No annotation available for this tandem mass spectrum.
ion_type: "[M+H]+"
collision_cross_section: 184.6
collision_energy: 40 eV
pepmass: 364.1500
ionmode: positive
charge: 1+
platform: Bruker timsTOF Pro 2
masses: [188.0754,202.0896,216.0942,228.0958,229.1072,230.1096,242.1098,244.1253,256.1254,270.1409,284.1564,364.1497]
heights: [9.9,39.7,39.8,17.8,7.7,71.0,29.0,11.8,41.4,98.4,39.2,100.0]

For [M+H]+ the neutral molecule weighs 364.1500 - 1.0073 = 363.1427.
Of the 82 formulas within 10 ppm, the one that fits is C18H22FN3O2S (+2.9 ppm, RDBE 9).
Top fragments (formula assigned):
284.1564 C17H19FN3+, loss of CH4O2S
270.1409 C16H17FN3+, loss of C2H6O2S
256.1254 C15H15FN3+, loss of C3H8O2S
244.1253 C14H15FN3+, loss of C4H8O2S
242.1098 C14H13FN3+, loss of C4H10O2S
230.1096 C13H13FN3+, loss of C5H10O2S
216.0942 C12H11FN3+, loss of C6H12O2S
Fragmentation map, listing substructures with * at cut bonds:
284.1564 *CC1CCCN(c2ncc(C)c(-c3ccccc3F)n2)C1
270.1409 *C1CCCN(c2ncc(C)c(-c3ccccc3F)n2)C1
Identified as S(C)(=O)(=O)CC1CCCN(c2ncc(C)c(-c3ccccc3F)n2)C1 (molecular formula C18H22FN3O2S).
